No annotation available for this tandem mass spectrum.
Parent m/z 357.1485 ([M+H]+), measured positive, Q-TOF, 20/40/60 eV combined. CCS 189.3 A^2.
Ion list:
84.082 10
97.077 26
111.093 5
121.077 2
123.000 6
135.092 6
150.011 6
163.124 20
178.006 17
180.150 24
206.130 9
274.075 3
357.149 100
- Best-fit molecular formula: C19H21ClN4O
- Structure, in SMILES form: C(=O)(c1cc2cc(Cl)ccc2[nH]1)N1CCCCC1c1nccn1CC
